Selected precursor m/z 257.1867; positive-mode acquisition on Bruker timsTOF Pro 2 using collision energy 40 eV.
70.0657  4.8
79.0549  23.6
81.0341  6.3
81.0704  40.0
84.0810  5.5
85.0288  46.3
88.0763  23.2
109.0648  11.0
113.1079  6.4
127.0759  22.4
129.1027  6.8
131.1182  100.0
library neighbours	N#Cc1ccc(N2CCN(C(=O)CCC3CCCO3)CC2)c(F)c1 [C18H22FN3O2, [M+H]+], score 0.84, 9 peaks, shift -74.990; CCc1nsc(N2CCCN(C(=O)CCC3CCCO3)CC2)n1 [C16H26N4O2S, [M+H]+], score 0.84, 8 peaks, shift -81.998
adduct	[M+H]+
neutral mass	256.1787
candidate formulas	C13H24N2O3 (+2.9 ppm), C11H21FN6 (-6.8 ppm), C13H24F4 (-7.8 ppm)
formula	C13H24N2O3
fragments	131.1182 C6H15N2O+, 85.0288 C4H5O2+, 81.0704 C6H9+
name	1-[4-(2-hydroxyethyl)piperazin-1-yl]-3-(oxolan-2-yl)propan-1-one
smiles	O=C(CCC1CCCO1)N1CCN(CCO)CC1
